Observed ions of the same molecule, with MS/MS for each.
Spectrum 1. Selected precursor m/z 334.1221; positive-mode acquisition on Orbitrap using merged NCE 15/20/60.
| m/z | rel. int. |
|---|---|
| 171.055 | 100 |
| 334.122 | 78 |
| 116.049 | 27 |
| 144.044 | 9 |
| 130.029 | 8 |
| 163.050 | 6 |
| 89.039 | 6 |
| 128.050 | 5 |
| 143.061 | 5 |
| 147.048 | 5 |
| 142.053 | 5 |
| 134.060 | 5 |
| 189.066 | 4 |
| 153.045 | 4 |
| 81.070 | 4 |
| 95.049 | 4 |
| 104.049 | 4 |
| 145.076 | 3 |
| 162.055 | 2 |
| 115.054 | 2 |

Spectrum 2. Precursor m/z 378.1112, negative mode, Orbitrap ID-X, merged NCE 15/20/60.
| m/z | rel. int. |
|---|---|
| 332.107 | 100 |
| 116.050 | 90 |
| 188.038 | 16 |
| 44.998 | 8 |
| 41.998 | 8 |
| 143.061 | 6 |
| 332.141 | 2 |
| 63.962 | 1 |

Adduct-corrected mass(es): 333.1148 from 334.1221 as [M+H]+, 333.1130 from 378.1112 as [M+HCOO]-.
FORMULA	C16H19N3O3S
FRAGMENTS	from the [M+HCOO]- precursor, 332.107 C16H18N3O3S-; 188.038 C7H10NO3S-; 143.061 C9H7N2-; 41.998 CNO-
SMILES	O=C(NCC1CCCS(=O)(=O)C1)c1ccnn1-c1ccccc1
